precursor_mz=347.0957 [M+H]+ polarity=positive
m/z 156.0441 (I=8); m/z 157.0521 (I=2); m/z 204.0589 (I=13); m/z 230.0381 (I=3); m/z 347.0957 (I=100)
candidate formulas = C11H10N10O4 (-0.7 ppm), C19H14N4OS (-1.2 ppm), C12H16F5N2O2P (+4.2 ppm); 50 CHNOPSFCl formulas within 5 ppm
formula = C19H14N4OS
smiles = c1ccc(Cc2nnc3n2N=C(c2cc4ccccc4o2)CS3)cc1
instrument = Orbitrap ID-X
collision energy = NCE 20
